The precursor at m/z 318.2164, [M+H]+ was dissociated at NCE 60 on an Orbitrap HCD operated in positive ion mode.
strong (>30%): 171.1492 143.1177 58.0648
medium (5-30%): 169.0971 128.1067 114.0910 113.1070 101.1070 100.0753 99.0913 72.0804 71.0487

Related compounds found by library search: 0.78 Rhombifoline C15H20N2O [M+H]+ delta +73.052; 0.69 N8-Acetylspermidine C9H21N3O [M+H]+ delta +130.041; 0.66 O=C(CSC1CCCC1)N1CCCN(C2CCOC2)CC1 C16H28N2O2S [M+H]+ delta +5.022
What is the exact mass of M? 317.2103
Which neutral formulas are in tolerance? C11H24FN9O (+1.1 ppm), C13H28ClN7 (-1.1 ppm), C18H27N3O2 (-3.8 ppm), C14H23N9 (+4.7 ppm); 7 CHNOPSFCl formulas within 5 ppm
Which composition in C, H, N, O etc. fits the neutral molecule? C18H27N3O2
Inferred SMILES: Cc1ccc(NC(=O)N2CCCN(C3CCOC3)CC2)cc1C
